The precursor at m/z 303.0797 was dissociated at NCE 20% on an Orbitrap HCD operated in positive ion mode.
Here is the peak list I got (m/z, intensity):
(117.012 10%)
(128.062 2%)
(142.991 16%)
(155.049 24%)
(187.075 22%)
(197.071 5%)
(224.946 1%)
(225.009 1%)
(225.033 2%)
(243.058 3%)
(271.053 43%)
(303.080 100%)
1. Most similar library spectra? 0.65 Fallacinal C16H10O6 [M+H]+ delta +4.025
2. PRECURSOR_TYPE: [M+H]+
3. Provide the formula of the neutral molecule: C15H14N2O3S
4. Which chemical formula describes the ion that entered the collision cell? C15H15N2O3S+
5. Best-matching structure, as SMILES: COC(=O)C1=C(C)N=C2SCC(=O)N2C1c1ccccc1
